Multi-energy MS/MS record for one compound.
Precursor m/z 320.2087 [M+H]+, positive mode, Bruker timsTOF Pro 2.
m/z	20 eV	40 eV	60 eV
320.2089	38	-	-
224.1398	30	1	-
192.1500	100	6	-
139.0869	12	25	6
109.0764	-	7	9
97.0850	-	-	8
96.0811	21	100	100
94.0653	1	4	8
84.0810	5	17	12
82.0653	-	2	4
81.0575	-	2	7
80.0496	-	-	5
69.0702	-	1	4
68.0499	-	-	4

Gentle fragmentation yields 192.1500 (C11H18N3+) as the main ion, while stronger fragmentation makes 96.0811 (C6H10N+) the main ion.
Which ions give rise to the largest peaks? 224.1398 C11H18N3O2+; 192.1500 C11H18N3+; 96.0811 C6H10N+; 84.0810 C5H10N+
Identify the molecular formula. C16H25N5O2
Structure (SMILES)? COCCc1noc(CN2CCCC2Cn2nc(C)cc2C)n1
